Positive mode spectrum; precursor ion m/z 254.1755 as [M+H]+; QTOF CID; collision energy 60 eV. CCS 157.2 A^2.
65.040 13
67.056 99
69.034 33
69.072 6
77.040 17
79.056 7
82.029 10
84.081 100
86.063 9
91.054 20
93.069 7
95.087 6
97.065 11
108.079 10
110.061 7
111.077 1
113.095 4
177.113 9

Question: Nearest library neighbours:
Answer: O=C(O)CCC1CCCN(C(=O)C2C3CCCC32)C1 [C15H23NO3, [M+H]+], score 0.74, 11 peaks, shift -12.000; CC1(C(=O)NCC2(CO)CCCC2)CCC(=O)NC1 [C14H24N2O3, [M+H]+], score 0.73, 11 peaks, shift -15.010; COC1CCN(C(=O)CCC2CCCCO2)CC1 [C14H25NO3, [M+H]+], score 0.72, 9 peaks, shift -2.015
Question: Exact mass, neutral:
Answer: 253.1678
Question: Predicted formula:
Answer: C14H23NO3
Question: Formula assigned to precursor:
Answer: C14H24NO3+
Question: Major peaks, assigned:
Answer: 91.054 C7H7+; 84.081 C5H10N+; 69.034 C4H5O+
Question: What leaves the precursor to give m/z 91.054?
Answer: C7H17NO3
Question: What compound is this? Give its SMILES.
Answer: C=C(C)C1OCCC1C(=O)NC1CCCC1OC
